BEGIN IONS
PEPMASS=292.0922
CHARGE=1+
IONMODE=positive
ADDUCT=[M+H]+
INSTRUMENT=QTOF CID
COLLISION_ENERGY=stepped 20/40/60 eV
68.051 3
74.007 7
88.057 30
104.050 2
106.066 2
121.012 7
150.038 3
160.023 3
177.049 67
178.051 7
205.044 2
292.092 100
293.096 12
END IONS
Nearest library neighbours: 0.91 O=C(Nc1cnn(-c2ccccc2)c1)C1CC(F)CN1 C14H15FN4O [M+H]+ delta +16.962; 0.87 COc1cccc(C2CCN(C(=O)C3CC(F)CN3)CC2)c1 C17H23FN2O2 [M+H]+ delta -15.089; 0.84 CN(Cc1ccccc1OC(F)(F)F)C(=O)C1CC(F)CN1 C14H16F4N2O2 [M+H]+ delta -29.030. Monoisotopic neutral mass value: 291.0842. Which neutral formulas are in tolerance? C14H14FN3OS (+2.6 ppm), C7H18ClN3O7 (+5.5 ppm), C10H20ClF2NO2S (-7.6 ppm); 39 CHNOPSFCl formulas within 10 ppm. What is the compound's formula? C14H14FN3OS. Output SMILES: FC1CNC(C(=O)Nc2cnc(-c3ccccc3)s2)C1. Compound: (2R,4S)-4-fluoro-N-(2-phenyl-1,3-thiazol-5-yl)pyrrolidine-2-carboxamide.
